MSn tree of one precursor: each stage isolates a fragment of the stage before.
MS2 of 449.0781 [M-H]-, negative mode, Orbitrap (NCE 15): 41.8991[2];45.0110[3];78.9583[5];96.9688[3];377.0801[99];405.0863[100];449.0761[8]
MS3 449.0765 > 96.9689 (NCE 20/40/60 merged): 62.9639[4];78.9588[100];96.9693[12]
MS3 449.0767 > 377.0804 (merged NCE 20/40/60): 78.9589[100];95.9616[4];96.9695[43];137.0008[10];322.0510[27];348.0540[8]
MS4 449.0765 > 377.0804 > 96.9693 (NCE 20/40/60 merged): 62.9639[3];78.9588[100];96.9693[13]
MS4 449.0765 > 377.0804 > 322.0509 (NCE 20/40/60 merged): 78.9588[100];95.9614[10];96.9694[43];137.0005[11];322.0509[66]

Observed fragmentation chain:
C17H15FN6O6P- -(C17H13FN6O2)-> H2O4P-
Molecular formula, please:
C17H16FN6O6P
Title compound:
Tedizolid phosphate
Output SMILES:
Cn1nnc(-c2ccc(-c3ccc(N4CC(COP(=O)(O)O)OC4=O)cc3F)cn2)n1
